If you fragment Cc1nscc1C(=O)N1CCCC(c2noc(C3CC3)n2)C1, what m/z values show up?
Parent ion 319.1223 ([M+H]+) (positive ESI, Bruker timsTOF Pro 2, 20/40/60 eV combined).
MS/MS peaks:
strong (>30%): 126.0012 [C5H4NOS+] 251.0968 [C11H15N4OS+]
medium (5-30%): 84.9747 319.1225 [C15H19N4O2S+]
weak (<5%): 98.0062 [C4H4NS+]
